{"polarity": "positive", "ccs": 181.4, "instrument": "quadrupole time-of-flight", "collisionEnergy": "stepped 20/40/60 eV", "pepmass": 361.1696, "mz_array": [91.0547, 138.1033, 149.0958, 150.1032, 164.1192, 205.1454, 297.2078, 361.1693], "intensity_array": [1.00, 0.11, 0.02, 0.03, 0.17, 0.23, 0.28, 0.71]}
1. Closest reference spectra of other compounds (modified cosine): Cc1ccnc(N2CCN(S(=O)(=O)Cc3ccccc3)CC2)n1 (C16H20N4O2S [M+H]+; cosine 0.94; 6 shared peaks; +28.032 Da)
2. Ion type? [M+H]+
3. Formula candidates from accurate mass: C13H27F2N2O5P (-0.7 ppm), C18H24N4O2S (+0.9 ppm), C17H26ClF5 (-5.5 ppm), C15H25ClF4N2O (+8.8 ppm); 74 CHNOPSFCl formulas within 10 ppm
4. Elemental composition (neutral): C18H24N4O2S
5. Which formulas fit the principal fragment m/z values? 205.1454 C11H17N4+, 164.1192 C9H14N3+, 138.1033 C7H12N3+, 91.0547 C7H7+
6. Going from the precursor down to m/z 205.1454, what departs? C7H8O2S
7. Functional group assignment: sulfonamide, benzene ring, piperazine, pyrimidine
8. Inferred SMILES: CC(C)c1ccnc(N2CCN(S(=O)(=O)Cc3ccccc3)CC2)n1
9. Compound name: 2-(4-phenylmethanesulfonylpiperazin-1-yl)-4-(propan-2-yl)pyrimidine
